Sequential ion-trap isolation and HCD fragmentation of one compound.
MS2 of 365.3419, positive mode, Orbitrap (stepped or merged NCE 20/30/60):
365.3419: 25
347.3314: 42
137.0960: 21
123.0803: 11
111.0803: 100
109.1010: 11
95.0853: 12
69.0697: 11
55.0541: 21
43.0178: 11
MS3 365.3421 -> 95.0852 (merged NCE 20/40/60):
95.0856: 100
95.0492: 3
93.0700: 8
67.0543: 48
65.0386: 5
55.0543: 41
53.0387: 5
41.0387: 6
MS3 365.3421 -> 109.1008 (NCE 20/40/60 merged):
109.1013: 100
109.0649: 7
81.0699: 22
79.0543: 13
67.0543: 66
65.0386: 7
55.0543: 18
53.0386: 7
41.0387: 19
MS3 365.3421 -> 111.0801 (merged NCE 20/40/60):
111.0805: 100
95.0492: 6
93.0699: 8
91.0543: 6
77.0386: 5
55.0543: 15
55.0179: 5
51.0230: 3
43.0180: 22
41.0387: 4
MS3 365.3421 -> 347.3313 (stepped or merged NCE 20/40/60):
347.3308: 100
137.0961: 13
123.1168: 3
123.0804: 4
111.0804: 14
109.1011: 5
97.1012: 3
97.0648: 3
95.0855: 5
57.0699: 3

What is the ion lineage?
C24H45O2+ -(C17H34O2)-> C7H11+
C24H45O2+ -(C16H32O2)-> C8H13+
C24H45O2+ -(C17H34O)-> C7H11O+
C24H45O2+ -(H2O)-> C24H43O+
{"adduct": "[M+H]+", "formula": "C24H44O2", "smiles": "CC1=C(CCCCCCCCCCCCCCCO)C(C)(C)CCC1=O", "name": "tCFA15"}
